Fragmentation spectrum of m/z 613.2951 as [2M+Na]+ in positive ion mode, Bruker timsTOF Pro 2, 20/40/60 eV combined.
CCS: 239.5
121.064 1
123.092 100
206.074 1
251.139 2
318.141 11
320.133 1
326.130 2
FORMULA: C14H21N3O4
FRAGMENTS: 123.092 C7H11N2+
SMILES: C(N)(=O)C1(COC)CCCN1C(=O)c1cc(C(C)C)no1
